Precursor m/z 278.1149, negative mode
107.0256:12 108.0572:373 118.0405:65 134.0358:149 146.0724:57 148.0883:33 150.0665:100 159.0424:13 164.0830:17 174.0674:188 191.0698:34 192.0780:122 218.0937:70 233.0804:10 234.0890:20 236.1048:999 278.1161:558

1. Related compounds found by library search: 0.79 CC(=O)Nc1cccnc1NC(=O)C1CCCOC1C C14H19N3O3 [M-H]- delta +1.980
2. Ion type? [M-H]-
3. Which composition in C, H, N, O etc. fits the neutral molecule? C13H17N3O4
4. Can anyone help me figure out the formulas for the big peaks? 236.1048 C11H14N3O3-, 174.0674 C9H8N3O-, 108.0572 C5H6N3-
5. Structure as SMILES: CC(=O)Nc1ncccc1NC(=O)C1OCCOC1C
6. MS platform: Bruker timsTOF Pro 2
7. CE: 20/40/60 eV combined
8. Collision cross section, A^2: 164.8
